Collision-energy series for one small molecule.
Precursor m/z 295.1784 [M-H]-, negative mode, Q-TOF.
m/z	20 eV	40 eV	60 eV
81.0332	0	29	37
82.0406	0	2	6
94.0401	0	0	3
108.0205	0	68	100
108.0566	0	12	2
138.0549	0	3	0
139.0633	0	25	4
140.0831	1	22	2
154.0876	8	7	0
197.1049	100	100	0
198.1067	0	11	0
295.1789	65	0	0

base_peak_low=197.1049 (C8H13N4O2-); base_peak_high=108.0205 (C4H2N3O-)
Fragments: 197.1049 C8H13N4O2-, 140.0831 C6H10N3O-, 139.0633 C5H7N4O-, 108.0566 C5H6N3-, 108.0205 C4H2N3O-, 81.0332 C5H5O-
Formula: C14H24N4O3
Smiles: COCCn1ccc(NC(=O)CNC(=O)CC(C)(C)C)n1
Name: N-({[1-(2-methoxyethyl)-1H-pyrazol-3-yl]carbamoyl}methyl)-3,3-dimethylbutanamide
